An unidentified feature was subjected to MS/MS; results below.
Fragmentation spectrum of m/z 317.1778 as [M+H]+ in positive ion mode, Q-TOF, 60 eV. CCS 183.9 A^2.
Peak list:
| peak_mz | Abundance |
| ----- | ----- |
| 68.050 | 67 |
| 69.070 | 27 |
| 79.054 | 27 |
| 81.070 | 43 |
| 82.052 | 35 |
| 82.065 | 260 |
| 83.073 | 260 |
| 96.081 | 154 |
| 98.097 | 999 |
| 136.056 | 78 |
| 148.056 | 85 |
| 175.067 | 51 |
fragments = 98.097 C6H12N+; 96.081 C6H10N+; 83.073 C5H9N+; 82.065 C5H8N+; 68.050 C4H6N+
formula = C17H21FN4O
rdbe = 9
smiles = Cc1c(NC(=O)C2NCCC2(C)C)cnn1-c1ccccc1F
